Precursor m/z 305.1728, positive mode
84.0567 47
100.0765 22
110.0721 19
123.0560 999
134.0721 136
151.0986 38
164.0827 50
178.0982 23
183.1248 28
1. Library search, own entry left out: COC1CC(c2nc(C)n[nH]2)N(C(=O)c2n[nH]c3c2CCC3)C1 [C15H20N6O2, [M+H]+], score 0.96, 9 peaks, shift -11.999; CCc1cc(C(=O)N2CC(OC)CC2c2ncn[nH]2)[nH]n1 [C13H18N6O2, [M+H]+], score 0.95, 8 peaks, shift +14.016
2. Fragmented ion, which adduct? [M+H]+
3. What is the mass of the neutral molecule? 304.1648
4. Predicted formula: C14H20N6O2
5. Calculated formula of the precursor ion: C14H21N6O2+
6. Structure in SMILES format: CCc1cc(C(=O)N2CC(OC)CC2c2nc(C)n[nH]2)[nH]n1
7. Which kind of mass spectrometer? Bruker timsTOF Pro 2
8. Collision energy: 40 eV
9. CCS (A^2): 173.7
